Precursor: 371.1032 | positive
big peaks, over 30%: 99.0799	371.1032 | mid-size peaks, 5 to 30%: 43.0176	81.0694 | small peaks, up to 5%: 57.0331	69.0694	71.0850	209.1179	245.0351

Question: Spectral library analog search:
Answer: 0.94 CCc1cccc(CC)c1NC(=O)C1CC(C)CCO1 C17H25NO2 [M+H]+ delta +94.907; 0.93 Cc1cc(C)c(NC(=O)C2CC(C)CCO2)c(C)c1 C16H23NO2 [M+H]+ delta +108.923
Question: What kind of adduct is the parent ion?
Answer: [M+H]+
Question: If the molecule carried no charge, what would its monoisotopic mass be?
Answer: 370.0963
Question: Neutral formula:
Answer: C17H17F3N2O2S
Question: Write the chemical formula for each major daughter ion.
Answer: 245.0351 C10H8F3N2S+; 99.0799 C6H11O+; 81.0694 C6H9+; 43.0176 C2H3O+
Question: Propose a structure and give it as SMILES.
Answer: CC1(C(=O)Nc2nc(-c3cccc(C(F)(F)F)c3)cs2)CCOCC1
Question: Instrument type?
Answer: Orbitrap ID-X
Question: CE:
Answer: NCE 20
